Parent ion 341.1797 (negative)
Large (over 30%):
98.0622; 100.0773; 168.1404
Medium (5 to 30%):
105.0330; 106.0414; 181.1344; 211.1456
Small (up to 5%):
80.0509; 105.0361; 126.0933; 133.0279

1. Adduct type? [M-H]-
2. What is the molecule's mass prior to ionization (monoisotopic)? 342.1867
3. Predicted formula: C16H24F2N4O2
4. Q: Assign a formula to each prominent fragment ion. 211.1456 C11H19N2O2-, 181.1344 C10H17N2O-, 168.1404 C10H18NO-, 126.0933 C7H12NO-, 106.0414 C5H4N3-, 100.0773 C5H10NO-, 98.0622 C5H8NO-, 80.0509 C5H6N-
5. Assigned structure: CC(C)(C)C(=O)N1CCCC(C(=O)NCc2nccn2C(F)F)C1
6. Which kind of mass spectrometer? Bruker timsTOF Pro 2
7. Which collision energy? 60 eV
8. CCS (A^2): 181.0
